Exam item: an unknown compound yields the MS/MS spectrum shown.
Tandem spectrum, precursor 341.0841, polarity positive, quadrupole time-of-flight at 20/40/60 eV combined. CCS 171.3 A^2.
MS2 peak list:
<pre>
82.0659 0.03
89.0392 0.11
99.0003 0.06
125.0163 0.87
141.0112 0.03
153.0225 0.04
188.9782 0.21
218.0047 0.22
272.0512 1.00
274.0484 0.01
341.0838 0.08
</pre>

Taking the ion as [M+H]+, the neutral mass is 341.0841 - 1.0073 = 340.0768 Da.
106 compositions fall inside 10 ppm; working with C14H17ClN4O2S (+2.2 ppm; RDBE 8).
Explained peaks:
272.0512 C12H15ClNO2S+, loss of C2H3N3
218.0047 C8H9ClNO2S+, loss of C6H9N3
188.9782 C7H6ClO2S+, loss of C7H12N4
153.0225 C5H5N4S+, loss of C9H13ClO2
89.0392 C7H5+, loss of C7H13ClN4O2S
Likely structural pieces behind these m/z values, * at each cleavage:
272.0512 *C1CCCN(S(=O)(=O)c2c(C)cccc2Cl)C1
188.9782 *S(=O)(=O)c1c(C)cccc1Cl
89.0392 *c1cccc(C)c1*
Everything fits Cc1cccc(Cl)c1S(=O)(=O)N1CCCC(n2ccnn2)C1, a C14H17ClN4O2S molecule.
